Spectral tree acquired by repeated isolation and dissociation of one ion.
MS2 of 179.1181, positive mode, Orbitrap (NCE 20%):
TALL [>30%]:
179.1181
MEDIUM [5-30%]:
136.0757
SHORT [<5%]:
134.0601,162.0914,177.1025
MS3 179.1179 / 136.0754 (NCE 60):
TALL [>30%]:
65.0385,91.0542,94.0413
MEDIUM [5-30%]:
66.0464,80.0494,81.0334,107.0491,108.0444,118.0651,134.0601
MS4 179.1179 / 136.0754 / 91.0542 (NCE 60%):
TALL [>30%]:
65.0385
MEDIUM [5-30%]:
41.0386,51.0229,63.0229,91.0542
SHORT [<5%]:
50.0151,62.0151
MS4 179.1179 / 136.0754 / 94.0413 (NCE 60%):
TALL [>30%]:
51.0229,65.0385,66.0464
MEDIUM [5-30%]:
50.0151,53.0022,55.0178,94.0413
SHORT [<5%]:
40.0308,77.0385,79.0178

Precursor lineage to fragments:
C10H15N2O+, minus C2H5N gives C8H10NO+, minus CH3NO gives C7H7+
C10H15N2O+, minus C2H5N gives C8H10NO+, minus C2H4N gives C6H6O+
ADDUCT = [M+H]+
FORMULA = C10H14N2O
SMILES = C1CN(c2ccc(O)cc2)CCN1
NAME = 1-(4-Hydroxyphenyl)piperazine
